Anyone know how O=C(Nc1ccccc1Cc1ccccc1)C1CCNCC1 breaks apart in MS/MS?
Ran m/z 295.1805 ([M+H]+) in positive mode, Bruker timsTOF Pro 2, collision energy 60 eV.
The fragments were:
- DOMINANT (>30%): 84.081 94.065 77.039 112.076 93.057
- INTERMEDIATE (5-30%): 91.054 68.050 67.054
